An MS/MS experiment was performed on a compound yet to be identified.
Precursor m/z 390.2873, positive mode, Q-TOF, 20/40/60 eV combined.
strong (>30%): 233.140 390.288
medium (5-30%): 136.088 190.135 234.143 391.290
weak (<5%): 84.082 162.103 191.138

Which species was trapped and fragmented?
[M+H]+
Monoisotopic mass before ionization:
389.2791
Precursor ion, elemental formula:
C21H36N5O2+
Identify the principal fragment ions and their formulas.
233.140 C12H17N4O+; 190.135 C11H16N3+; 136.088 C7H10N3+
What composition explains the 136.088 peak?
C7H10N3+
Going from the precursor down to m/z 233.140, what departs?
C9H19NO
Neutral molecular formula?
C21H35N5O2
Double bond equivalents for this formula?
7
Present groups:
urea, piperidine, pyrimidine
Output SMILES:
Cc1cc(N2CCC(NC(=O)N3CCC(OCC(C)C)CC3)CC2)nc(C)n1
Name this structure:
N-[1-(2,6-dimethylpyrimidin-4-yl)piperidin-4-yl]-4-(2-methylpropoxy)piperidine-1-carboxamide
